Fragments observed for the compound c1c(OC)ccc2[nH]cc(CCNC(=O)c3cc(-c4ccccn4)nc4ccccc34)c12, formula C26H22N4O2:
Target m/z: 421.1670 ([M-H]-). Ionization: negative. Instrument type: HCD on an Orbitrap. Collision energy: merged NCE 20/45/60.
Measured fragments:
w [<5%] | 406.144
m [5-30%] | 205.076, 248.082, 261.090, 223.087, 215.082, 145.053, 144.045
s [>30%] | 421.167, 41.998
